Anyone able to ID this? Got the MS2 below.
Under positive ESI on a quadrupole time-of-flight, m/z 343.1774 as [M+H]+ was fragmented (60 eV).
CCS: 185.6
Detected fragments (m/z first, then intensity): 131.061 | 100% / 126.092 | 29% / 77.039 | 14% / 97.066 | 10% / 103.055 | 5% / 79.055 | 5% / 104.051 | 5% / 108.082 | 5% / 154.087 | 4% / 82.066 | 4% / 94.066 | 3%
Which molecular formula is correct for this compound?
C18H22N4O3
Notes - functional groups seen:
amide; benzene ring; pyrrolidine; pyrazole
Assigned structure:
CNC(=O)C12CCOCC1CN(C(=O)Cc1ccc3cn[nH]c3c1)C2
